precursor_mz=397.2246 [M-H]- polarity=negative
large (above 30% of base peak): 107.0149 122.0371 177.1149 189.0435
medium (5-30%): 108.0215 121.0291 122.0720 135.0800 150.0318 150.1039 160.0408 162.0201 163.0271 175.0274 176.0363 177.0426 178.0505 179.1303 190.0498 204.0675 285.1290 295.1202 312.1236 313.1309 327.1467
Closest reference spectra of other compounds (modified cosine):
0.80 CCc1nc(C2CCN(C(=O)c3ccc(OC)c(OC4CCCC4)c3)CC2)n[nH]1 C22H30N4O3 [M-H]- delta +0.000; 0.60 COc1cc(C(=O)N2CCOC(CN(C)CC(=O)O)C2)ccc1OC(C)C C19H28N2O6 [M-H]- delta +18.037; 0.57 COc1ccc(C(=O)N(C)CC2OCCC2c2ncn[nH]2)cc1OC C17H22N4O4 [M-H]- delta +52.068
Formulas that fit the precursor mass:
C22H30N4O3 (+0.2 ppm), C22H33ClF2N2 (+4.6 ppm), C10H27F5N10O (+7.4 ppm), C20H37F3S2 (+7.5 ppm); 62 CHNOPSFCl formulas within 10 ppm
Formula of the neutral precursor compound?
C22H30N4O3
Index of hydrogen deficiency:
10
Resolved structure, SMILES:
CCc1nc(C2CCN(C(=O)c3ccc(OC4CCCC4)c(OC)c3)CC2)n[nH]1
Identity:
1-[4-(cyclopentyloxy)-3-methoxybenzoyl]-4-(5-ethyl-1H-1,2,4-triazol-3-yl)piperidine
MS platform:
Bruker timsTOF Pro 2
Which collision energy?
60 eV
Collision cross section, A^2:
212.3
